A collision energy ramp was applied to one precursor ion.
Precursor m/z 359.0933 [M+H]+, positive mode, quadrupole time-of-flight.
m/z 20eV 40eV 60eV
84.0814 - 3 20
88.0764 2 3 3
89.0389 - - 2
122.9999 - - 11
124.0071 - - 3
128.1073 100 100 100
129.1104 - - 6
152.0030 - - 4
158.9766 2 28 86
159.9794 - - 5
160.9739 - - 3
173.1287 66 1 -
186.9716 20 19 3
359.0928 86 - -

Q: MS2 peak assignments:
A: 186.9716 C8H5Cl2O+; 173.1287 C8H17N2O2+; 158.9766 C7H5Cl2+; 128.1073 C7H14NO+; 122.9999 C7H4Cl+; 84.0814 C5H10N+
Q: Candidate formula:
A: C16H20Cl2N2O3
Q: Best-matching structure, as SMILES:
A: CC(C)(C(=O)NC1COc2c1ccc(Cl)c2Cl)N1CCOCC1
